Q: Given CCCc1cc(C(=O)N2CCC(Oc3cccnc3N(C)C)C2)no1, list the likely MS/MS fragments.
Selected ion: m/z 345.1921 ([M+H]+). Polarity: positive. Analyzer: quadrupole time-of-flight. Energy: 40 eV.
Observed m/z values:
96.045 : 92 (C5H6NO+) / 109.053 : 26 / 123.056 : 20 (C6H7N2O+) / 124.064 : 350 (C6H8N2O+) / 137.071 : 63 (C7H9N2O+) / 138.056 : 318 (C7H8NO2+) / 139.087 : 1000 (C7H11N2O+) / 149.072 : 36 (C8H9N2O+) / 163.087 : 29 (C9H11N2O+) / 207.114 : 51 (C11H15N2O2+) / 219.101 : 57 / 234.125 : 27 (C12H16N3O2+)
CCS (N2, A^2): 179.7
